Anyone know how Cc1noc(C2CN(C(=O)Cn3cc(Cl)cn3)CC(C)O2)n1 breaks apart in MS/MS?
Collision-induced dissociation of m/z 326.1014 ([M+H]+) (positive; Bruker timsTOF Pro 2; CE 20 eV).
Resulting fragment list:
over 30%: 200.059 [C8H11ClN3O+]; 326.102 [C13H17ClN5O3+]
5 to 30%: 100.076 [C5H10NO+]; 115.006 [C4H4ClN2+]; 143.001 [C5H4ClN2O+]; 182.048 [C8H9ClN3+]; 184.108 [C8H14N3O2+]; 196.108 [C9H14N3O2+]; 224.103 [C10H14N3O3+]; 242.070 [C10H13ClN3O2+]; 268.055; 308.092 [C13H15ClN5O2+]
up to 5%: 127.051 [C5H7N2O2+]; 143.037; 155.037; 166.098 [C8H12N3O+]
